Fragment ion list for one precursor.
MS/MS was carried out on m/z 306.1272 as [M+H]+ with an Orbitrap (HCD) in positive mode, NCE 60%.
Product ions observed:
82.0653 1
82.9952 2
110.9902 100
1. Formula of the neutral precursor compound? C15H19N3O2S
2. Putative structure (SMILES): CC(C)c1nnc(C2CCN(C(=O)c3ccsc3)CC2)o1
